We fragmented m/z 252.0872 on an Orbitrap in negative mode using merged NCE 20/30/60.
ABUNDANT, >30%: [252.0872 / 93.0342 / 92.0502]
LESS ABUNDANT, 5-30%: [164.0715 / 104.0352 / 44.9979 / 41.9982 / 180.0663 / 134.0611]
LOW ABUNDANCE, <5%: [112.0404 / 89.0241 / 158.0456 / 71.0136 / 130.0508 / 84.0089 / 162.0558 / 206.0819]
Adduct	[M-H]-
Neutral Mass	253.0950
Precursor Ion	C12H14NO5-
Fragments	164.0715 C9H10NO2-, 104.0352 C3H6NO3-, 93.0342 C6H5O-, 44.9979 CHO2-, 41.9982 CNO-
Diagnostic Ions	41.9982 = cyanate
Formula	C12H15NO5
Rdbe	6
Smiles	CC(Oc1ccccc1)C(=O)NCC(O)C(=O)O
